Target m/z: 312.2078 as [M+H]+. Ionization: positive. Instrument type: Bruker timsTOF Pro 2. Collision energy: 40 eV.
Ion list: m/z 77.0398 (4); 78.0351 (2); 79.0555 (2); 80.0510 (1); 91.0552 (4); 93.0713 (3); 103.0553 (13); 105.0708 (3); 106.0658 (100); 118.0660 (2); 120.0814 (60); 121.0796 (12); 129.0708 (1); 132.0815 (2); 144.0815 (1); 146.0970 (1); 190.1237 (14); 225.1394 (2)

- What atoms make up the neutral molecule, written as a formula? C19H25N3O
- Write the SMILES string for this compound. CC(NCC(c1ccccc1)N1CCOCC1)c1ccncc1
